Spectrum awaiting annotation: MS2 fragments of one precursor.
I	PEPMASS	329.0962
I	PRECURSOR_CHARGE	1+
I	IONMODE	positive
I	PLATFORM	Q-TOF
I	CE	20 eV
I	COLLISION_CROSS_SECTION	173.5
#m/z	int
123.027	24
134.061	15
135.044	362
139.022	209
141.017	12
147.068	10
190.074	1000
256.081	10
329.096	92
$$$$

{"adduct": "[M+H]+", "formula": "C17H16N2O3S", "smiles": "c1(S(=O)Cc2noc(-c3ccc(OC)cc3)n2)cccc(C)c1", "name": "5-(4-methoxyphenyl)-3-[(3-methylbenzenesulfinyl)methyl]-1,2,4-oxadiazole"}
